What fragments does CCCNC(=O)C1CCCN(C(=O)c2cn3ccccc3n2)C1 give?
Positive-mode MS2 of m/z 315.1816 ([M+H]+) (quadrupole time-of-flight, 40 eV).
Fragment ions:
dominant (>30%): 145.0407 [C8H5N2O+]
intermediate (5-30%): 117.0459 [C7H5N2+]	153.1396 [C9H17N2+]
minor (<5%): 144.0569 [C8H6N3+]
Ion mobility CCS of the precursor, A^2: 176.2
